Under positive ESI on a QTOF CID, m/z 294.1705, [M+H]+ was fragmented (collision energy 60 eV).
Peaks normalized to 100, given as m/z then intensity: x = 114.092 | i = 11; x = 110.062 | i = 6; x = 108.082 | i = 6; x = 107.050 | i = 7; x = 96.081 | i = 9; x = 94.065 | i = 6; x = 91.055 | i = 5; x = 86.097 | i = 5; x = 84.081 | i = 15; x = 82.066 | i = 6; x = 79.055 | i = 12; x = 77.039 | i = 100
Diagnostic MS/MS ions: 77.039 = phenyl
Chemical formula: C16H23NO4
Moieties: amide; methoxy; benzene ring; morpholine
Canonical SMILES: COCC1CN(C(=O)COc2ccccc2)CC(C)(C)O1
